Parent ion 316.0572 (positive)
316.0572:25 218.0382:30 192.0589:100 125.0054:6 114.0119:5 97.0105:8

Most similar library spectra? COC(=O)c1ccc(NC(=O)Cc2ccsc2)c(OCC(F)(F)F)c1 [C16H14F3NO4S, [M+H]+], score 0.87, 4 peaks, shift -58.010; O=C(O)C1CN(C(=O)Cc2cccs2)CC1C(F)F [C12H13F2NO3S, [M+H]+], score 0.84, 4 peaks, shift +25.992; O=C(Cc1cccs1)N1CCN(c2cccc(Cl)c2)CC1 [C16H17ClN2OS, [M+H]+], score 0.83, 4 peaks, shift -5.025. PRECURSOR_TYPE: [M+H]+. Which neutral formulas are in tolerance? C15H13N3OS2 (-0.3 ppm), C8H15Cl2N5O4 (-0.6 ppm), C11H10FN3O7 (-1.1 ppm), C10H5F4N7O (+2.4 ppm), C8H11F2N3O8 (-4.8 ppm); 35 CHNOPSFCl formulas within 5 ppm. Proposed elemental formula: C15H13N3OS2. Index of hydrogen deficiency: 11. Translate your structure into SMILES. O=C(Cc1cccs1)Nc1nnc(Cc2ccccc2)s1. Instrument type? Orbitrap ID-X. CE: NCE 30.
